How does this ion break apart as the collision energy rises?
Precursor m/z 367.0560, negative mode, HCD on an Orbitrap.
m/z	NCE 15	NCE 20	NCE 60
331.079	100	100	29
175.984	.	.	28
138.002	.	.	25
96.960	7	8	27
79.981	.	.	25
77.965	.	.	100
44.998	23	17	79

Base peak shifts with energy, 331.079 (C13H19N2O4S2-) first, then 77.965 (NO2S-) at the top of the ramp.
Q: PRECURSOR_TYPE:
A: [M+Cl]-
Q: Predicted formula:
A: C13H20N2O4S2
Q: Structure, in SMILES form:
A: Cc1cc(S(N)(=O)=O)sc1C(=O)N(C)CC1CCCOC1
